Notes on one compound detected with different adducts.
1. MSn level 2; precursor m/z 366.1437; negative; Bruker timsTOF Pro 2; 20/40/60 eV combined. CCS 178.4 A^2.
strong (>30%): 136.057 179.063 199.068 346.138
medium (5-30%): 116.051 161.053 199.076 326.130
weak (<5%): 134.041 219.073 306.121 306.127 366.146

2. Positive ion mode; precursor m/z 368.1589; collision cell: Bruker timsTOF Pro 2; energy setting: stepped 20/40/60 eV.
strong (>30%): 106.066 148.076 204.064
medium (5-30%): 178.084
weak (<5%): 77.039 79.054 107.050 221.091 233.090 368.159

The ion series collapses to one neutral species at 367.1510 from 366.1437 as [M-H]-, 367.1516 from 368.1589 as [M+H]+.
1. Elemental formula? C18H20F3N3O2
2. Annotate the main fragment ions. from the [M-H]- precursor, 346.138 C18H18F2N3O2-; 326.130 C18H17FN3O2-; 136.057 C8H7FN-; 116.051 C8H6N-
3. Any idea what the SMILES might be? CC(=O)Nc1ccc(CNC(=O)c2cc(C)n(CC(F)(F)F)c2C)cc1
